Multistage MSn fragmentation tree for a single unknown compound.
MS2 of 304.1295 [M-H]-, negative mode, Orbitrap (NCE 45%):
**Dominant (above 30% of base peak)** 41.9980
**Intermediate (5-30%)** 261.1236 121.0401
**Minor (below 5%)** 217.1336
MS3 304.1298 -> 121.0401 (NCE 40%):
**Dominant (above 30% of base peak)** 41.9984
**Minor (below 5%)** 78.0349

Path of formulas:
C15H18N3O4- -(C9H13NO3)-> C6H5N2O-
1. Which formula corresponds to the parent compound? C15H19N3O4
2. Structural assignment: NC(=O)c1ccc(C(=O)N2CCC(CCC(=O)O)CC2)nc1
